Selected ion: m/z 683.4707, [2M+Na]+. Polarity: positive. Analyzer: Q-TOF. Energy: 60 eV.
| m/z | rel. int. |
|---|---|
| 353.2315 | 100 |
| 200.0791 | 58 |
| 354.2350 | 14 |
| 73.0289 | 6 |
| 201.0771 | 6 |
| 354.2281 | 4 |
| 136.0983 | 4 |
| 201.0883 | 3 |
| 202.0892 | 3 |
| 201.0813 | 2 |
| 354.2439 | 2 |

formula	C19H30N4O
smiles	O=C(NCc1cn2c(n1)CCCC2)N(CC1CC1)C1CCCCC1
